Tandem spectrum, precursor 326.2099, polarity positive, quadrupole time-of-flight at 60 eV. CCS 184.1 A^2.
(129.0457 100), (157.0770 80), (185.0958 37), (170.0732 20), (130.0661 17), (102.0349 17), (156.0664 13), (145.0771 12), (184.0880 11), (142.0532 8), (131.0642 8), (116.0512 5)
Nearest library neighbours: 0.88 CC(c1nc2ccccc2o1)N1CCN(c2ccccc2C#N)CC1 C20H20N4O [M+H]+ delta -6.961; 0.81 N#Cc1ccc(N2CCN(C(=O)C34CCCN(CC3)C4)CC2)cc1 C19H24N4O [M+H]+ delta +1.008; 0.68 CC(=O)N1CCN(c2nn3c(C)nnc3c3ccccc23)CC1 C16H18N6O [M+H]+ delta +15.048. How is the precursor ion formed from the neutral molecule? [M+H]+. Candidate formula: C17H23N7. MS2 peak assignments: 185.0958 C11H11N3+, 184.0880 C11H10N3+, 170.0732 C10H8N3+, 157.0770 C10H9N2+, 145.0771 C9H9N2+, 130.0661 C9H8N+, 129.0457 C8H5N2+, 102.0349 C7H4N+. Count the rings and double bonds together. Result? 10. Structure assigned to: 2-{4-[(1-tert-butyl-1H-1,2,3,4-tetrazol-5-yl)methyl]piperazin-1-yl}benzonitrile. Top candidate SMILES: CC(C)(C)n1nnnc1CN1CCN(c2ccccc2C#N)CC1.
